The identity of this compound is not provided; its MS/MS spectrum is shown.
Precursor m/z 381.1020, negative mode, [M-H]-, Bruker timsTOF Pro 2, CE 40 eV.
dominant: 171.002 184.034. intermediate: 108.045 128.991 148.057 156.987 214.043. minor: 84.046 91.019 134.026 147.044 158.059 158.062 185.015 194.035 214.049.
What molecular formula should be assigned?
C18H20ClFN2O4
Output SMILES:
c1(C2CN(C(=O)NC(COC)c3ccco3)CCO2)ccc(F)c(Cl)c1
